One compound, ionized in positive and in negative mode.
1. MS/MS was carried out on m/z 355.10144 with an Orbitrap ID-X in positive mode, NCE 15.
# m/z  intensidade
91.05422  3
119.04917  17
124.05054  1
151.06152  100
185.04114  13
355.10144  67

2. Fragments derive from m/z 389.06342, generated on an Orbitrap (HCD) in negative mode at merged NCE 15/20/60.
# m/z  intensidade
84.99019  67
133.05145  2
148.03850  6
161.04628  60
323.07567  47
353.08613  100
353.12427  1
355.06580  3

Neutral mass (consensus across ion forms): 354.0942 from 355.10144 as [M+H]+, 354.0940 from 389.06342 as [M+Cl]-
Q: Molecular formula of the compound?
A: C15H13F3N4O3
Q: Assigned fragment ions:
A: from the [M+Cl]- precursor, 353.08613 C15H12F3N4O3-, 323.07567 C14H10F3N4O2-, 161.04628 C7H5N4O-, 84.99019 CF3O-
Q: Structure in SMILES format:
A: Cc1noc2ncnc(NC(CO)c3ccccc3OC(F)(F)F)c12
